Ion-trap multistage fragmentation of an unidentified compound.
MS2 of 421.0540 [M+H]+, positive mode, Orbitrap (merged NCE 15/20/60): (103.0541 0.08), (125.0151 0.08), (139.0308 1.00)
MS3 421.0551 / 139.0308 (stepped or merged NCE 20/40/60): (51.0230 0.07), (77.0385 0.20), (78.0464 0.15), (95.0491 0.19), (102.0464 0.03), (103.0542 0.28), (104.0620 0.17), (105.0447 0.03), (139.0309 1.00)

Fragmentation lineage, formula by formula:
C20H19Cl2N2O2S+, minus C12H11ClN2O2S gives C8H8Cl+
Candidate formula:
C20H18Cl2N2O2S
Proposed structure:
c1([N+](=O)[O-])ccc(CN(Cc2ccc(Cl)cc2)Cc2ccc(Cl)cc2C)s1
